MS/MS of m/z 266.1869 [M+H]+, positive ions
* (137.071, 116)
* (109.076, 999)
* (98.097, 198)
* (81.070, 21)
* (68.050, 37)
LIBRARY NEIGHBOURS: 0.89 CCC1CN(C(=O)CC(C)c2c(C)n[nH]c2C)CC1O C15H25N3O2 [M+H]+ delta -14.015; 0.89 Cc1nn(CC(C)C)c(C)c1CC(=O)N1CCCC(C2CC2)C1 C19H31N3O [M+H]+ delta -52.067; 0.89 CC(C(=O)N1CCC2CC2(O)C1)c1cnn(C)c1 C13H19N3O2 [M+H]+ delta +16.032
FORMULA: C14H23N3O2
FRAGMENTS: 137.071 C7H9N2O+, 109.076 C6H9N2+, 98.097 C6H12N+, 68.050 C4H6N+
SMILES: O=C(Cc1c(C)n[nH]c1C)N1CCCC(OC)CC1
INSTRUMENT: Bruker timsTOF Pro 2
COLLISION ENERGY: 40 eV
CCS: 166.2
